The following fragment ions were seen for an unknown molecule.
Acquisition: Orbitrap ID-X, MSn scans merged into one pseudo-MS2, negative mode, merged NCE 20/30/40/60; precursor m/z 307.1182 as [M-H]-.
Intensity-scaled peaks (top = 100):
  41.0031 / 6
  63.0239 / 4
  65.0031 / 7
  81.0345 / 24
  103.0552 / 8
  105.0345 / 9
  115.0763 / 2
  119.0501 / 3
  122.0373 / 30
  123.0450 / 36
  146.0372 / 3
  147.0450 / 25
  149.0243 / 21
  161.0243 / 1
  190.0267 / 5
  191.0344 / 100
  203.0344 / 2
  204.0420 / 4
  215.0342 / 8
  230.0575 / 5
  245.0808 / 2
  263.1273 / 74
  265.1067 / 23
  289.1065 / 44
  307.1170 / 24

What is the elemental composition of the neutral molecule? C16H20O6
How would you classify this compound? Macrolides and analogues
In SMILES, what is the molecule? O1C(=O)Cc2cc(O)cc(O)c2C(=O)CC(O)CCCC1C
